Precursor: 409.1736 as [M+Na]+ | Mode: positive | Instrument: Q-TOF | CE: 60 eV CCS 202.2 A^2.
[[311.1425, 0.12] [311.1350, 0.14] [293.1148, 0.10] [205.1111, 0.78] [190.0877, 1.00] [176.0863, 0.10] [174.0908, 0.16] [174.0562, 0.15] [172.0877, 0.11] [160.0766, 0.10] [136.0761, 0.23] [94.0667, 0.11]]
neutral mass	386.1842
formula	C21H26N2O5
smiles	COc1cc2c(cc1OC)C(CC(=O)O)N(Cc1noc3c1CCCC3)CC2
